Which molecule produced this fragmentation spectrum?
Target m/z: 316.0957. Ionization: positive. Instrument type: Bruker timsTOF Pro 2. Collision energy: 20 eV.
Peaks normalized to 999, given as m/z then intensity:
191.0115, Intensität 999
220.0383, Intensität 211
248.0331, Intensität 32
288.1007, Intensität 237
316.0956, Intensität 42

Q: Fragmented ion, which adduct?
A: [M+H-NH3]+
Q: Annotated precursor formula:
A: C15H14F4NO2+
Q: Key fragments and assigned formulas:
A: 288.1007 C14H14F4NO+, 248.0331 C10H6F4NO2+, 220.0383 C9H6F4NO+, 191.0115 C8H3F4O+
Q: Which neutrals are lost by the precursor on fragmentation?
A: CO (carbon monoxide) to 288.1007
Q: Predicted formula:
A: C15H16F4N2O2
Q: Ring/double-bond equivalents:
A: 7
Q: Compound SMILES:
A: NC(=O)CN(C(=O)c1ccc(F)c(C(F)(F)F)c1)C1CCCC1
Q: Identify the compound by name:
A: 2-{N-cyclopentyl-1-[4-fluoro-3-(trifluoromethyl)phenyl]formamido}acetamide
